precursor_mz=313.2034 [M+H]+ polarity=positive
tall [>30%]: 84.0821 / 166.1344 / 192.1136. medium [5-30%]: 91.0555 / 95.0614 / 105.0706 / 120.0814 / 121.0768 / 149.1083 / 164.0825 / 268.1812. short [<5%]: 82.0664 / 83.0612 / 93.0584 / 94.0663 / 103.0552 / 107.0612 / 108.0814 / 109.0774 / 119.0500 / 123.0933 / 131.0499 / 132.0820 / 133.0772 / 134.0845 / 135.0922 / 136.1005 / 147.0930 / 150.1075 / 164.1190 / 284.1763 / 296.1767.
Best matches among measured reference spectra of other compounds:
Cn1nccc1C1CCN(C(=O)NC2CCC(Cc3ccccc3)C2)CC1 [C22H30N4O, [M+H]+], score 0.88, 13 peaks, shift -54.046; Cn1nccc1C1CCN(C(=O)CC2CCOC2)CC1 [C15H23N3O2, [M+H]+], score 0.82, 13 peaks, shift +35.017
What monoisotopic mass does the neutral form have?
312.1950
Give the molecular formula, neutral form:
C18H24N4O
Annotate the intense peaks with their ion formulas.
192.1136 C10H14N3O+; 166.1344 C9H16N3+; 84.0821 C5H10N+
Fingerprint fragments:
91.0555 = benzyl/tropylium; 84.0821 = tetrahydropyridinium (piperidine type)
Any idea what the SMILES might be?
Cn1nccc1C1CCN(C(=O)C(CN)c2ccccc2)CC1
Can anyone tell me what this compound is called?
3-amino-1-[4-(1-methyl-1H-pyrazol-5-yl)piperidin-1-yl]-2-phenylpropan-1-one
Instrument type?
Bruker timsTOF Pro 2
Collision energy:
40 eV
